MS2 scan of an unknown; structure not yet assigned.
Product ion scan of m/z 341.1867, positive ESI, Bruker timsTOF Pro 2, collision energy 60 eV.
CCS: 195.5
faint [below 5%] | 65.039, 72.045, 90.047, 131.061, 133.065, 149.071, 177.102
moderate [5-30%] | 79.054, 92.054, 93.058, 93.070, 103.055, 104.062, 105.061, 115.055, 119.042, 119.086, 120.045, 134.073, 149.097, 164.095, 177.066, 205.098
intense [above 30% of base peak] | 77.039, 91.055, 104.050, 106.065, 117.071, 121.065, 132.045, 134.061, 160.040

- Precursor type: [M+H]+
- How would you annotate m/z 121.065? C8H9O+
- Which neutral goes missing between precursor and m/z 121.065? C12H16N2O2
- What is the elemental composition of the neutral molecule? C20H24N2O3
- Note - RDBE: 10
- Canonical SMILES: c1(OCC(=O)Nc2cccc(C(=O)NCC)c2)cc(C)ccc1CC
- Any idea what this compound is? N-ethyl-3-[2-(2-ethyl-5-methylphenoxy)acetamido]benzamide
